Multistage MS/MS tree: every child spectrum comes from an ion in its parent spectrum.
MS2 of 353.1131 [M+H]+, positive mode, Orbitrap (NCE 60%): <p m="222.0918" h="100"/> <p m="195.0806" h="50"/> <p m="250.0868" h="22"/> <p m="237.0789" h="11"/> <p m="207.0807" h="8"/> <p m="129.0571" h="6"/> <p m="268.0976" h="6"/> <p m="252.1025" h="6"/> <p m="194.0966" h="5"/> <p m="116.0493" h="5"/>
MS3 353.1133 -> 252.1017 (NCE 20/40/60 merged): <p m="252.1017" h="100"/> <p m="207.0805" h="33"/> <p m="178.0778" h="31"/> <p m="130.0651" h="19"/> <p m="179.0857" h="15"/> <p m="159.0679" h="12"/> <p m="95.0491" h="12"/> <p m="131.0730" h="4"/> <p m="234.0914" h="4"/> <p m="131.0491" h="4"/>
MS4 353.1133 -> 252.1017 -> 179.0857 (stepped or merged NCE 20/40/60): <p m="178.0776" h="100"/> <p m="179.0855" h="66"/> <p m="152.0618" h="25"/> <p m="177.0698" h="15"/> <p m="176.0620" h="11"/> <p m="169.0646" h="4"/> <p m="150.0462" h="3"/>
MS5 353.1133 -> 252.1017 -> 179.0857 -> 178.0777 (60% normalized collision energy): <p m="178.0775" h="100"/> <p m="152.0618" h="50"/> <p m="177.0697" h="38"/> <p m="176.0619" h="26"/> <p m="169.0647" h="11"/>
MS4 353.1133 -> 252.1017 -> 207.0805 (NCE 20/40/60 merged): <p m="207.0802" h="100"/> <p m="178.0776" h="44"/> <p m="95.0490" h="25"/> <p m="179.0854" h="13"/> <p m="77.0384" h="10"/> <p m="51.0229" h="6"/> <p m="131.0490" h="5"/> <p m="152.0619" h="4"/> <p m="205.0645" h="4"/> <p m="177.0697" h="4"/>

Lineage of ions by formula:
C19H17N2O5+ -(C3H3NO3)-> C16H14NO2+ -(CH3NO)-> C15H11O+
formula	C19H16N2O5
smiles	Cc1nc(C(=O)NCC(=O)O)c(O)c2ccc(Oc3ccccc3)cc12
name	Roxadustat
